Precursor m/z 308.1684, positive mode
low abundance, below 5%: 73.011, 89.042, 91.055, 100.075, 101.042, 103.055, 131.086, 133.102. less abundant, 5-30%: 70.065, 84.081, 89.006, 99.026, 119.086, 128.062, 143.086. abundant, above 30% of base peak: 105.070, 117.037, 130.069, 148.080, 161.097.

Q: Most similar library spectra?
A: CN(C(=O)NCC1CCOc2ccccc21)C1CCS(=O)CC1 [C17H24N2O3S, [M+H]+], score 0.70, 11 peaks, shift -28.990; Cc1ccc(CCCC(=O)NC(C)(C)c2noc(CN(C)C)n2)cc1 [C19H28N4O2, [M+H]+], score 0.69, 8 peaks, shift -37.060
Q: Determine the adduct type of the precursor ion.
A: [M+H]+
Q: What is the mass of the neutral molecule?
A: 307.1606
Q: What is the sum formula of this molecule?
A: C17H25NO2S
Q: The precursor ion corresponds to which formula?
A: C17H26NO2S+
Q: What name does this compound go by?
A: N-methyl-4-(4-methylphenyl)-N-(1-oxo-1lambda4-thian-4-yl)butanamide
Q: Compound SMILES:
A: Cc1ccc(CCCC(=O)N(C)C2CCS(=O)CC2)cc1
Q: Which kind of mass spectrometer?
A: Bruker timsTOF Pro 2
Q: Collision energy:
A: 40 eV
Q: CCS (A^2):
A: 168.7
